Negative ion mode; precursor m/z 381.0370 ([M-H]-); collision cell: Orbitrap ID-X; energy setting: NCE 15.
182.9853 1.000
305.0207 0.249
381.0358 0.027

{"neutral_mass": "382.0455", "formula": "C17H15ClO8", "fragments": "305.0207 C15H10ClO5-; 182.9853 C8H4ClO3-", "rdbe": "10", "class": "Benzenoids > Benzene and substituted derivatives > Diphenylethers", "np_class": "Polyketides; Diphenyl ethers (DPEs)", "smiles": "COC(=O)c1cc(O)cc(OC)c1Oc1cc(C)c(Cl)c(O)c1C(=O)O", "name": "Isodihydromaldoxin", "reported_from": "Aspergillus flavipes"}
